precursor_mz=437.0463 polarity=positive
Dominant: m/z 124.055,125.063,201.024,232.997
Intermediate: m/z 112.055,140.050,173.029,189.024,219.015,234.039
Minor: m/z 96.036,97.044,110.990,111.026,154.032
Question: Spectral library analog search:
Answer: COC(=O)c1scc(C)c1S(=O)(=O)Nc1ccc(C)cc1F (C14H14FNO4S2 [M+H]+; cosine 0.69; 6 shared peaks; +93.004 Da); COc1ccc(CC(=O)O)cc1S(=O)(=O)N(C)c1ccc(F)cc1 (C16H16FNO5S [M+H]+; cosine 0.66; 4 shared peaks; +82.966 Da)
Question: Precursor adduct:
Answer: [M+H]+
Question: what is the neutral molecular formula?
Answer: C19H17FN2O3S3
Question: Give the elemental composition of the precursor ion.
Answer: C19H18FN2O3S3+
Question: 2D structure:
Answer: CSc1cccc(NC(=O)c2sccc2S(=O)(=O)N(C)c2ccc(F)cc2)c1
Question: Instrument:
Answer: Orbitrap ID-X
Question: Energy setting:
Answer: NCE 60
